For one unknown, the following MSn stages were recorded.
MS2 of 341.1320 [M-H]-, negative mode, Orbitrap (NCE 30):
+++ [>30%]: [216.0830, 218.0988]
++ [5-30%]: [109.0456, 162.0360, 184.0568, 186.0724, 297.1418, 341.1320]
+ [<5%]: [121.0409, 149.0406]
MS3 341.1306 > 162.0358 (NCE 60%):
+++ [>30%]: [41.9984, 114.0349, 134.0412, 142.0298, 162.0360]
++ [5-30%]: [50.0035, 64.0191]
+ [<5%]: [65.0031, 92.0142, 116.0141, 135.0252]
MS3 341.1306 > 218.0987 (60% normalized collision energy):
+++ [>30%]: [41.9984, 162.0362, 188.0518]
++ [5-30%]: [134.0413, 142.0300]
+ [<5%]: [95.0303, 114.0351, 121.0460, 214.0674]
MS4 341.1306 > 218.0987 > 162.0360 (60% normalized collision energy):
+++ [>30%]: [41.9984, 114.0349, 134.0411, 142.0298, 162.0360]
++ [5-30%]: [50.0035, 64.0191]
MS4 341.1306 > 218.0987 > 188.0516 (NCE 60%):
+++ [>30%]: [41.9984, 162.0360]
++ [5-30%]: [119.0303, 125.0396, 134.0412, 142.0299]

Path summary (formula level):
C19H18FN2O3- -(C10H13NO2)-> C9H5FNO-
C19H18FN2O3- -(C6H5NO2)-> C13H13FNO- -(C4H8)-> C9H5FNO-
C19H18FN2O3- -(C6H5NO2)-> C13H13FNO- -(C2H6)-> C11H7FNO-
- Anyone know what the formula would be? C19H19FN2O3
- Which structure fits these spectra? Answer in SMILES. O=C(O)c1cccc(C(=O)N2CCCCC2Cc2ccc(F)cc2)n1
